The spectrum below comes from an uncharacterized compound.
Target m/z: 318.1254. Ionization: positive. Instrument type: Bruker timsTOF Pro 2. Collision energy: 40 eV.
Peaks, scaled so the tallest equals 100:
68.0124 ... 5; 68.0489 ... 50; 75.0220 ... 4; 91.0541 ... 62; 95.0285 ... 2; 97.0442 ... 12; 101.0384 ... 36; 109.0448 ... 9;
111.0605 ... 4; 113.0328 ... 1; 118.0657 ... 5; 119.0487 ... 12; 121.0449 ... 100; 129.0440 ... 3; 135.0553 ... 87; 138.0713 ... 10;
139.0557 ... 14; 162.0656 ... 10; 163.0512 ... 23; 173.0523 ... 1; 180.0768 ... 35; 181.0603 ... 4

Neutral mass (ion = [M+H]+): 318.1254 - 1.0073 = 317.1181 Da.
50 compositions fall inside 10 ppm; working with C16H16FN3O3 (+1.7 ppm; RDBE 10).
Major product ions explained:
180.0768 C8H10N3O2+, loss of C8H7FO
135.0553 C7H7N2O+, loss of C9H10FNO2
121.0449 C8H6F+, loss of C8H11N3O3
101.0384 C8H5+, loss of C8H12FN3O3
91.0541 C7H7+, loss of C9H10FN3O3; benzyl/tropylium
Product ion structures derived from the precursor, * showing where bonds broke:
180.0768 *NC(=O)c1cc(=O)[nH]c(C2CC2)n1
135.0553 *c1cc(=O)[nH]c(C2CC2)n1
121.0449 *CC(*)c1cccc(F)c1
Conclusion: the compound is O=C(NC(CO)c1cccc(F)c1)c1cc(=O)[nH]c(C2CC2)n1, formula C16H16FN3O3.
